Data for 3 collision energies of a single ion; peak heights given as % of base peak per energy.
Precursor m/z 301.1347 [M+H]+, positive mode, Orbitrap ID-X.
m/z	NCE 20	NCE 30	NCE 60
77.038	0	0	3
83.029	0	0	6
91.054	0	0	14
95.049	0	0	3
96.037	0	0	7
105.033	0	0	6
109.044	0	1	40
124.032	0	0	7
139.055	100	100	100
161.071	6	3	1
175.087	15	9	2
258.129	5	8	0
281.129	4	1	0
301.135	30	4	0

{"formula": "C17H17FN2O2", "smiles": "COc1cccc(CNc2ccc3c(c2)C(=O)NCC3)c1F"}
